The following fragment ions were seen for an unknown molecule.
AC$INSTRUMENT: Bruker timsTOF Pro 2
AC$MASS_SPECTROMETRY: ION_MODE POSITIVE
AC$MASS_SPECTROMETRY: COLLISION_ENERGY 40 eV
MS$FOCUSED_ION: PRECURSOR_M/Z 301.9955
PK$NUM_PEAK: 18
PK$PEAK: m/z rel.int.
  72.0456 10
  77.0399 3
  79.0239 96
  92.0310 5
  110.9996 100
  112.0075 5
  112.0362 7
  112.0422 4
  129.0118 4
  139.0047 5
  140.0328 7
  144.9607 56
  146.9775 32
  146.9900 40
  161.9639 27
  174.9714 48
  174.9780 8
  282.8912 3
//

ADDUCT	[M+H]+
FORMULA	C10H8Cl2F3NO2
SMILES	O=C(COc1ccc(Cl)cc1Cl)NCC(F)(F)F
NAME	2-(2,4-dichlorophenoxy)-N-(2,2,2-trifluoroethyl)acetamide
